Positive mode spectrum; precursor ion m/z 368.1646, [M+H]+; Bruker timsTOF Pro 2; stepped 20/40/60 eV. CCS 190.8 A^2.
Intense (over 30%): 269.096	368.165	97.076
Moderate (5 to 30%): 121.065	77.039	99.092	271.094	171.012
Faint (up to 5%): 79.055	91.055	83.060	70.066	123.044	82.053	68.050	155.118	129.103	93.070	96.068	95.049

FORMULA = C17H25N3O4S
SMILES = COc1ccccc1S(=O)(=O)N1CCN(CC(=O)N2CCCC2)CC1
NAME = 2-[4-(2-methoxybenzenesulfonyl)piperazin-1-yl]-1-(pyrrolidin-1-yl)ethan-1-one
